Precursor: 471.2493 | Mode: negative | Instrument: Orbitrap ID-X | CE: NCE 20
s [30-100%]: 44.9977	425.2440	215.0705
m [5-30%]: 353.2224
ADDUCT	[M+HCOO]-
FORMULA	C25H34N2O4
RDBE	10
GROUPS	amide, secondary amine, benzene ring, piperidine
SMILES	CC1(C)CC(NC(=O)C(C)Oc2cc(C)cc3oc(=O)c4c(c23)CCC4)CC(C)(C)N1
